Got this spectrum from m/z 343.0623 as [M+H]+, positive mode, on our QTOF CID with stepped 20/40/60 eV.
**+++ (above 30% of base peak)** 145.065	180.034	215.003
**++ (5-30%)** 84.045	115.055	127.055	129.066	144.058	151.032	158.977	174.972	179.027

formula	C15H16Cl2N2O3
groups	amide; lactam; benzene ring; aryl chloride
smiles	O=C1CCC(C(=O)NC2CCCOc3c2ccc(Cl)c3Cl)N1
